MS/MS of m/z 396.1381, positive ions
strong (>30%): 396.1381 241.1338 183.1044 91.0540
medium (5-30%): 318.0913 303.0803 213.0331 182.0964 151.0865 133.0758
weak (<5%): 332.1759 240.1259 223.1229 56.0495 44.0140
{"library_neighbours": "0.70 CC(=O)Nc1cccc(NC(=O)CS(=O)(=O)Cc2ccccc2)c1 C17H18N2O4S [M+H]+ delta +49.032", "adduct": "[M+H]+", "formula": "C21H21N3O3S", "fragments": "213.0331 C8H9N2O3S+; 182.0964 C13H12N+; 91.0540 C7H7+", "diagnostic_ions": "91.0540 = benzyl/tropylium", "smiles": "O=C1NCCCn2cc(S(=O)(=O)N(Cc3ccccc3)c3ccccc3)cc21", "name": "N-BENZYL-1-OXO-N-PHENYL-1H,2H,3H,4H,5H-PYRROLO[1,2-A][1,4]DIAZEPINE-8-SULFONAMIDE", "instrument": "Orbitrap ID-X", "collision_energy": "20% (normalized)"}
